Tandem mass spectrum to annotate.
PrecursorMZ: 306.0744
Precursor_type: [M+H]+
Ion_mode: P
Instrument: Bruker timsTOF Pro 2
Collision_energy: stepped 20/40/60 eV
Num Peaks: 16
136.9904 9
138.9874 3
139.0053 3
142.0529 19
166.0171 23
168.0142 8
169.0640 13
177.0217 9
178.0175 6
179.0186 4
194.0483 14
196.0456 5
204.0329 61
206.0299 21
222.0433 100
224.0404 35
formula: C13H12ClN5O2
smiles: c1(Cl)ccc(N2CC(O)CC2c2nc(C)no2)nc1C#N
